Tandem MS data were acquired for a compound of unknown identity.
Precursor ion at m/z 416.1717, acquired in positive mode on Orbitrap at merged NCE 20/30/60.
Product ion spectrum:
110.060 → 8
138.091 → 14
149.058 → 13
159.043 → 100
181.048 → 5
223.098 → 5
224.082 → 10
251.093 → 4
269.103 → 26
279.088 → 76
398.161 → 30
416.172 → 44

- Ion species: [M+H]+
- Which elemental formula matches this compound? C23H21N5O3
- Canonical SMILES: CCOc1ccc(NC(=O)Cc2nnc3ccc(C(=O)Nc4ccccc4)cn23)cc1
- Common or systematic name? 3-{[(4-ETHOXYPHENYL)CARBAMOYL]METHYL}-N-PHENYL-[1,2,4]TRIAZOLO[4,3-A]PYRIDINE-6-CARBOXAMIDE
